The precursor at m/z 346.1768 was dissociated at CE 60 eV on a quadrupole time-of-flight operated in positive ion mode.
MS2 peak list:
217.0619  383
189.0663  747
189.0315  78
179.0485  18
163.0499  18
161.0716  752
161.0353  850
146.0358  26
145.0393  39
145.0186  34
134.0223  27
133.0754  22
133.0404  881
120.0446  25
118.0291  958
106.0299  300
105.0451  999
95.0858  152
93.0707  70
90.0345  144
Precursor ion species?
[M+H]+
So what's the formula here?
C18H23N3O4
SMILES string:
O=c1c2ccc(C(=O)NCC3CCC(C)(C)O3)cc2[nH]c(=O)n1CC
Give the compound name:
N-[(5,5-dimethyloxolan-2-yl)methyl]-3-ethyl-2,4-dioxo-1,2,3,4-tetrahydroquinazoline-7-carboxamide
